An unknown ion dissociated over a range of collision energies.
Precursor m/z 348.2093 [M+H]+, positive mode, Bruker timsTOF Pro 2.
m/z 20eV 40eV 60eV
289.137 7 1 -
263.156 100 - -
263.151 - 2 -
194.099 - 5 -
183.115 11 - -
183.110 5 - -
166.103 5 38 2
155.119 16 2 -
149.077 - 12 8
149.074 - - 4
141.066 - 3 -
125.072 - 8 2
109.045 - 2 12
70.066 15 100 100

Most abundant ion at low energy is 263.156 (C15H20FN2O+); at high energy it is 70.066 (C4H8N+).
Peak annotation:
263.156 C15H20FN2O+, 166.103 C10H13FN+, 155.119 C8H15N2O+, 149.077 C10H10F+, 109.045 C7H6F+, 70.066 C4H8N+
Formula:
C19H26FN3O2
Inferred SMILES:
C1C(c2ccc(F)cc2)CCN1C(=O)C1CCCN1C(=O)NC(C)C
What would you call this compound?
(2S)-2-[3-(4-fluorophenyl)pyrrolidine-1-carbonyl]-N-(propan-2-yl)pyrrolidine-1-carboxamide
